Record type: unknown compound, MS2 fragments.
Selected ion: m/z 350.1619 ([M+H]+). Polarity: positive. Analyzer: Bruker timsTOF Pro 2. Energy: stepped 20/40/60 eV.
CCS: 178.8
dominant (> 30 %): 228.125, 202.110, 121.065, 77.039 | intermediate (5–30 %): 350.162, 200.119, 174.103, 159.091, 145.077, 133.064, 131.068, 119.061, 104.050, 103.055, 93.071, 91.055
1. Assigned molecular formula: C19H19N5O2
2. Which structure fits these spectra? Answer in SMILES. CC(Oc1ccccc1)C(=O)Nc1ccccc1-c1nnnn1C1CC1
3. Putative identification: N-[2-(1-cyclopropyl-1H-1,2,3,4-tetrazol-5-yl)phenyl]-2-phenoxypropanamide
